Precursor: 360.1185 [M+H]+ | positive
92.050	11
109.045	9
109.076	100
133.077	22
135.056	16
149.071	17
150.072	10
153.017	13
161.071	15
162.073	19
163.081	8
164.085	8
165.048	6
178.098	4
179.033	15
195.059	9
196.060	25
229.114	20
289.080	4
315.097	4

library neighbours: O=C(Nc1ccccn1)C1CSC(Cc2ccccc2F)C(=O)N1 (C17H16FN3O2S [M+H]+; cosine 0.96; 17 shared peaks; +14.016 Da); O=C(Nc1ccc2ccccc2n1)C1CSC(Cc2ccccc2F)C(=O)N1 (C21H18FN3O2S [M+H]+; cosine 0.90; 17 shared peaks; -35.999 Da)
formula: C18H18FN3O2S
rdbe: 11
smiles: c1cccc(F)c1CC1SCC(C(=O)Nc2ccc(C)cn2)NC1=O
instrument: Bruker timsTOF Pro 2
collision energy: 40 eV
ccs: 186.3
